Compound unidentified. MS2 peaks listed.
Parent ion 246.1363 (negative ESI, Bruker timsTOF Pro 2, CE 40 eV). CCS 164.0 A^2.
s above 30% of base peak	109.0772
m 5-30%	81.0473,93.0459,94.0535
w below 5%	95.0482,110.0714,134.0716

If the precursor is [M-H]-, then M = 246.1363 + 1.0073 = 247.1436 Da.
There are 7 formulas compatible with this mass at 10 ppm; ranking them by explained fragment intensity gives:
C12H17N5O +1.1 ppm, 100%
C9H18FN5O2 -3.5 ppm, 97%
C10H22N3O2P -5.6 ppm, 97%
C11H22ClN3O -6.3 ppm, 92%
C12H17N5O was retained as the molecular formula: +1.1 ppm, RDBE 7, best fragment agreement.
So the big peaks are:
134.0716 C7H8N3-, loss of C5H8N2O
110.0714 C5H8N3-, loss of C7H8N2O
109.0772 C6H9N2-, loss of C6H7N3O
94.0535 C5H6N2-, loss of C7H10N3O
93.0459 C5H5N2-, loss of C7H11N3O
81.0473 C4H5N2-, loss of C8H11N3O
Parts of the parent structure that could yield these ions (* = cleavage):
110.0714 *Nc1cc(C)nn1C
109.0772 *c1cc(C(C)C)[nH]n1
94.0535 *c1cc(C)nn1C
93.0459 *c1cc(C)nn1C
The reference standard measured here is N-(1,3-dimethyl-1H-pyrazol-5-yl)-5-(propan-2-yl)-1H-pyrazole-3-carboxamide, C12H17N5O, Cc1cc(NC(=O)c2cc(C(C)C)[nH]n2)n(C)n1.
